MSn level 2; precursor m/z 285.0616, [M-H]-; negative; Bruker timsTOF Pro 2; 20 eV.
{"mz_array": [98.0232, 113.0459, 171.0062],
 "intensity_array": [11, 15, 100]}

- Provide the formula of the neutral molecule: C11H9F3N4O2
- Single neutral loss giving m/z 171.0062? C3H6N4O
- Write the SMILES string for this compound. O(C)c1nc(NC(=O)Cc2cc(F)c(F)cc2F)n[nH]1
